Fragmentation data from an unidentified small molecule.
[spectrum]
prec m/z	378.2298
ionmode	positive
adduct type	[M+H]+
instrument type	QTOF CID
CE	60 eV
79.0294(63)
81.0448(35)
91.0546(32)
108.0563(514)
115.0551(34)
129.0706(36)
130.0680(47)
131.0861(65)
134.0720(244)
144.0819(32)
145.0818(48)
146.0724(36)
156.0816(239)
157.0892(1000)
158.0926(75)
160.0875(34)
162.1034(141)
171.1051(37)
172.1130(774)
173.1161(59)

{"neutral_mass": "377.2216", "precursor_ion": "C22H28N5O+", "fragments": "172.1130 C12H14N+, 171.1051 C12H13N+, 162.1034 C9H12N3+, 157.0892 C11H11N+, 156.0816 C11H10N+, 134.0720 C7H8N3+, 108.0563 C5H6N3+, 79.0294 C4H3N2+", "formula": "C22H27N5O", "rdbe": "12", "groups": "amide; aniline nitrogen; benzene ring; indole; piperidine", "name": "N-[2-(1,6-dimethyl-1H-indol-3-yl)ethyl]-1-(pyrazin-2-yl)piperidine-4-carboxamide", "smiles": "Cc1ccc2c(CCNC(=O)C3CCN(c4cnccn4)CC3)cn(C)c2c1"}
